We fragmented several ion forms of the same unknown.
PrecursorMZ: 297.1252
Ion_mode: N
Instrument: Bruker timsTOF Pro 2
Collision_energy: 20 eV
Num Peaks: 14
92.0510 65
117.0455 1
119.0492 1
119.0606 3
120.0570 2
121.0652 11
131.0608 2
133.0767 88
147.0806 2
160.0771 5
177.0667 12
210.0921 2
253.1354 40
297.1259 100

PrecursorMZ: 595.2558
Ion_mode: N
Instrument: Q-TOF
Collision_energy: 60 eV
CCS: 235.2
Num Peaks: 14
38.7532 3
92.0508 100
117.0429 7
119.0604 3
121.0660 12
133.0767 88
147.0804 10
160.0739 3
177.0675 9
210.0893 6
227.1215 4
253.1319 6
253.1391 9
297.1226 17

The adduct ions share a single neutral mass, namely 298.1325 from 297.1252 as [M-H]-, 298.1315 from 595.2558 as [2M-H]-.
- Molecular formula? C17H18N2O3
- Fragment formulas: from the [M-H]- precursor, 253.1354 C16H17N2O-, 177.0667 C9H9N2O2-, 133.0767 C8H9N2-, 121.0652 C8H9O-, 92.0510 C6H6N-
- What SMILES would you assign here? Cc1ccc2c(c1)CN(Cc1ncccc1C(=O)O)CCO2
